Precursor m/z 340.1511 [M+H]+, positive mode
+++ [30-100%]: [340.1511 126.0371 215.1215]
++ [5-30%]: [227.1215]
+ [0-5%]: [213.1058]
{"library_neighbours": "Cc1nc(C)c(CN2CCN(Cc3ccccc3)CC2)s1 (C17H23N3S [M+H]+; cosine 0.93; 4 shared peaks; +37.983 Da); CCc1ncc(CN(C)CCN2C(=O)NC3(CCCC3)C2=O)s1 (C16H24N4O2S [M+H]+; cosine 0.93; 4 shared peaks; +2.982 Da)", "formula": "C16H25N3OS2", "fragments": "227.1215 C11H19N2OS+; 215.1215 C10H19N2OS+; 126.0371 C6H8NS+", "smiles": "Cc1nc(C)c(CN2CCCC(C(=O)N3CCSCC3)C2)s1", "instrument": "Orbitrap ID-X", "collision_energy": "20% (normalized)"}
